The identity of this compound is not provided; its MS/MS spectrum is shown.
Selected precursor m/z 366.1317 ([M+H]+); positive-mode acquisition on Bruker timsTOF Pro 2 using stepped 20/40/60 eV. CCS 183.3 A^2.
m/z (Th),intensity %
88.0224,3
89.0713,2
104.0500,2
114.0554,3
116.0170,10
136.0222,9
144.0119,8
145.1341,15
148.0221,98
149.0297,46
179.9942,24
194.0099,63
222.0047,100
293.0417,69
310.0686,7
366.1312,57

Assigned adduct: [M+H]+. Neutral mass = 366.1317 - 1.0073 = 365.1244 Da.
With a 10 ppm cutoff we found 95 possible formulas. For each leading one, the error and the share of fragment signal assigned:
C15H17F2N7S +2.7 ppm, 52%
C17H23N3O2S2 +3.4 ppm, 99%
C9H25ClN5O6P +3.6 ppm, 61%
With C17H23N3O2S2, the peak at m/z 116.0170 becomes C4H6NOS+; with C9H25ClN5O6P it stays unassigned.
Fragments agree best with C17H23N3O2S2, which has 8 rings plus double bonds and a +3.4 ppm error.
Identify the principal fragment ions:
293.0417 C13H13N2O2S2+, loss of C4H11N
222.0047 C10H8NOS2+, loss of C7H16N2O
194.0099 C9H8NS2+, loss of C8H16N2O2
179.9942 C8H6NS2+, loss of C9H18N2O2
149.0297 C8H7NS+, loss of C9H17N2O2S
148.0221 C8H6NS+, loss of C9H18N2O2S
145.1341 C7H17N2O+, loss of C10H7NOS2
Putative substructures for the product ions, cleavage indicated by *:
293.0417 *C(=O)CN(C)C(=O)CSCc1nc2ccccc2s1
222.0047 *C(=O)CSCc1nc2ccccc2s1
194.0099 *CSCc1nc2ccccc2s1
179.9942 *SCc1nc2ccccc2s1
Taken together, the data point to C(SCC(=O)N(C)CC(=O)NC(C)(C)C)c1nc2ccccc2s1 (C17H23N3O2S2).
